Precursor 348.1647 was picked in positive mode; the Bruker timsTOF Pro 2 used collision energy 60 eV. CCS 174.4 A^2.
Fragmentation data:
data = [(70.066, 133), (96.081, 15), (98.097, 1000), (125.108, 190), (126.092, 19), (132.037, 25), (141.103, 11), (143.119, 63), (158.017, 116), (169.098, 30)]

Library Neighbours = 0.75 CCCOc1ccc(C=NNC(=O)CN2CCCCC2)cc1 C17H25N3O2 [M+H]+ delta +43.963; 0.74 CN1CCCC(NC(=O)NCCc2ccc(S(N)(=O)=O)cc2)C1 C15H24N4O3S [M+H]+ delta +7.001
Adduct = [M+H]+
Neutral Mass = 347.1569
Formula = C14H20F3N5O2
Smiles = CCN1CCCC(NC(=O)Nc2cnn(CC)c2C(F)(F)F)C1=O
